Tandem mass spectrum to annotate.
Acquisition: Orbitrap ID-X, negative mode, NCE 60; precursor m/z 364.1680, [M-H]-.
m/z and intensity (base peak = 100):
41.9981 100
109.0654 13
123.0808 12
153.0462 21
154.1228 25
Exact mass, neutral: 365.1751. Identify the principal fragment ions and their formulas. 109.0654 C7H9O-, 41.9981 CNO-. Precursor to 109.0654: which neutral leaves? C11H14FN3O3. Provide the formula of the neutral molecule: C18H24FN3O4. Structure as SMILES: NC(=O)c1cc(NC(=O)N2CCOCC2C2CCCCC2O)ccc1F.
